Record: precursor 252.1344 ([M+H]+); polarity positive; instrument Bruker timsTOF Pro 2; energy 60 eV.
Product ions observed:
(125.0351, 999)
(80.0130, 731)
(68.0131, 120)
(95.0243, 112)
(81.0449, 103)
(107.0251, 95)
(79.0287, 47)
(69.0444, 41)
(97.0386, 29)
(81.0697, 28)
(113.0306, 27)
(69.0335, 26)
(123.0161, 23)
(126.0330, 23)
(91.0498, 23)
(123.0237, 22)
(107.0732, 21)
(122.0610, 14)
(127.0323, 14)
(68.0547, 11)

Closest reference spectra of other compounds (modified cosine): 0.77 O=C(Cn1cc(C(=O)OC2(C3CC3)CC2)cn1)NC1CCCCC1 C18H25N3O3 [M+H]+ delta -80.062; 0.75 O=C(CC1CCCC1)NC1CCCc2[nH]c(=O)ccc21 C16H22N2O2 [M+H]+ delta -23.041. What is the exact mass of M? 251.1270. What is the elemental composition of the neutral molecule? C12H17N3O3. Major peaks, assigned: 125.0351 C5H5N2O2+; 107.0251 C5H3N2O+; 95.0243 C4H3N2O+; 81.0449 C4H5N2+; 80.0130 C4H2NO+; 79.0287 C4H3N2+; 69.0444 C3H5N2+; 68.0131 C3H2NO+. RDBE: 6. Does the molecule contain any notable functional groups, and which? carboxylic acid; amide; pyrazole. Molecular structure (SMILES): O=C(Cn1cc(C(=O)O)cn1)NC1CCCCC1.
